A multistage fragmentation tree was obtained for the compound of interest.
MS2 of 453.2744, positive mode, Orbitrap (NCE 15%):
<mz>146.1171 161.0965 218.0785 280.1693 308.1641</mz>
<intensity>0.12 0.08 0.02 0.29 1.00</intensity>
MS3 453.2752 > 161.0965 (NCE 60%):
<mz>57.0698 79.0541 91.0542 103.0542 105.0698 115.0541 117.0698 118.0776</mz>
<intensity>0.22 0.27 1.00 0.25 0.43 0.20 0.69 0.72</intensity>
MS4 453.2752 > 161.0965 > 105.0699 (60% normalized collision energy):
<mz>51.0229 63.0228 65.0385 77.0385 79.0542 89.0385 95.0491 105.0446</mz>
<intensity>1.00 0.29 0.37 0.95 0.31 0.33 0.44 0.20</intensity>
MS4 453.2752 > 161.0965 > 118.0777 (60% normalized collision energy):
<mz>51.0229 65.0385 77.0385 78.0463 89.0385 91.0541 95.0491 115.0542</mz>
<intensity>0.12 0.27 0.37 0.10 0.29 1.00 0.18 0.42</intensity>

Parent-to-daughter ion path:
C27H37N2O4+ -(C16H24N2O3)-> C11H13O+ -(C3H4O)-> C8H9+
C27H37N2O4+ -(C16H24N2O3)-> C11H13O+ -(C2H3O)-> C9H10+
Q: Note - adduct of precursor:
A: [M+H]+
Q: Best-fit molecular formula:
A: C27H36N2O4
Q: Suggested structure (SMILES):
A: COC(=O)C(CC(C)C)NC(=O)C(Cc1ccccc1)NC(=O)c1ccc(C(C)(C)C)cc1
